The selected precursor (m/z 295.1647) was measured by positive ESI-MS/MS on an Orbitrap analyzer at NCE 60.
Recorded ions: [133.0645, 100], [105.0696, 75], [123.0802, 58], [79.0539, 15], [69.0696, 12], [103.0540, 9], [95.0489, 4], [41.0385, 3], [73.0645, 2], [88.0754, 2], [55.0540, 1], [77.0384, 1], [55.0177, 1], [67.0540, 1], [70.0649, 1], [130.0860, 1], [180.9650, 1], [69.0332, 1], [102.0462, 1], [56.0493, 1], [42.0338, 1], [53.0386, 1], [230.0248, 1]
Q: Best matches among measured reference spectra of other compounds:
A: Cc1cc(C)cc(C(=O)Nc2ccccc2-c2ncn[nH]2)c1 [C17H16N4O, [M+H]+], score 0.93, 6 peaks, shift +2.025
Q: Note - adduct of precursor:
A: [M+H]+
Q: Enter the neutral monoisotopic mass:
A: 294.1580
Q: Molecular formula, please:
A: C15H22N2O4
Q: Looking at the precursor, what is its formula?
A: C15H23N2O4+
Q: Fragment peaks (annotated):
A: 133.0645 C9H9O+; 105.0696 C8H9+; 79.0539 C6H7+
Q: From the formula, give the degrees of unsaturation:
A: 6
Q: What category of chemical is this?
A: Benzene and substituted derivatives / Benzoic acids and derivatives
Q: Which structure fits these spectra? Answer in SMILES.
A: Cc1cc(C)cc(C(=O)NOCCCCCC(=O)NO)c1
